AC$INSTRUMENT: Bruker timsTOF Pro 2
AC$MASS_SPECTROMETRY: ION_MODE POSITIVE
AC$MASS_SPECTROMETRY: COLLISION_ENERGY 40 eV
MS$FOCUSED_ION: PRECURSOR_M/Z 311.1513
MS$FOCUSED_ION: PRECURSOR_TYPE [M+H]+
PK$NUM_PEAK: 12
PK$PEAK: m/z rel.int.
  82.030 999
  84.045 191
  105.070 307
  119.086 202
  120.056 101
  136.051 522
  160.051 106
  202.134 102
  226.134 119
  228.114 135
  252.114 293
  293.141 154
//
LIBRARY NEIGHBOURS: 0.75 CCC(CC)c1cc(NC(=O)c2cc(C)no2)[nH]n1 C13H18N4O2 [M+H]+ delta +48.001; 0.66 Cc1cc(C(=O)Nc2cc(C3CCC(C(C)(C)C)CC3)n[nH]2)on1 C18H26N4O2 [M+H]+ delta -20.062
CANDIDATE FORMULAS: C17H18N4O2 (+3.4 ppm), C14H22ClF3N2 (+5.4 ppm), C9H22N6O4S (+5.5 ppm), C10H15FN10O (+8.4 ppm); 32 CHNOPSFCl formulas within 10 ppm
FORMULA: C17H18N4O2
PRECURSOR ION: C17H19N4O2+
FRAGMENTS: 136.051 C6H6N3O+, 119.086 C9H11+, 105.070 C8H9+, 84.045 C4H6NO+, 82.030 C4H4NO+
SMILES: Cc1cc(C(=O)Nc2cc(CCc3ccccc3C)n[nH]2)on1
